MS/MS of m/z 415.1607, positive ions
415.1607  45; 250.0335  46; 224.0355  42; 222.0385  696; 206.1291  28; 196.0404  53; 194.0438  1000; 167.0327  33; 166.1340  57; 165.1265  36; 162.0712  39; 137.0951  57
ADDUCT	[M+H]+
FORMULA	C21H23FN4O2S
SMILES	CCN(CC)c1ccc(NC(=O)Cn2c(-c3ccc(F)cc3)c(C)sc2=O)cn1
INSTRUMENT	Bruker timsTOF Pro 2
COLLISION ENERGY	40 eV
CCS	207.9
